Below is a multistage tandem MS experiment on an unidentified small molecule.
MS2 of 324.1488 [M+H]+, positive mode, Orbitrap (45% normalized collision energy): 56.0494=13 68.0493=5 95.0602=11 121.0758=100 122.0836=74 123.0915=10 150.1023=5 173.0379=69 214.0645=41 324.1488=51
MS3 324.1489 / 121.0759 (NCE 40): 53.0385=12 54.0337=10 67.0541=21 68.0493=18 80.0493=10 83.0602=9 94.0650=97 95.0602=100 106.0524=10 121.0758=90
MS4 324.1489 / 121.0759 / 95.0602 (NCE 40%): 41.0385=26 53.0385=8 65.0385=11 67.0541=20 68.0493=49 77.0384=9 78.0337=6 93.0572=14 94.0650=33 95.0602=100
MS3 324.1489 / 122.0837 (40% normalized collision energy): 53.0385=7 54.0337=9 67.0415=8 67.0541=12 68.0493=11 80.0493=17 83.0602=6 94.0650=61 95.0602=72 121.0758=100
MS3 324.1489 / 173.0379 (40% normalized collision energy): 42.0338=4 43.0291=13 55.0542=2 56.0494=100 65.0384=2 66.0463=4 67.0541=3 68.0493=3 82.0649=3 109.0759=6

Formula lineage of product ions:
C14H22N5O2S+, minus C7H13N3O2S gives C7H9N2+, minus C2H2 gives C5H7N2+
C14H22N5O2S+, minus C7H12N3O2S gives C7H10N2+
C14H22N5O2S+, minus C8H13N3 gives C6H9N2O2S+
{"formula": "C14H21N5O2S", "smiles": "Cc1cnn(CC2CN(S(=O)(=O)c3c(C)nn(C)c3C)C2)c1"}
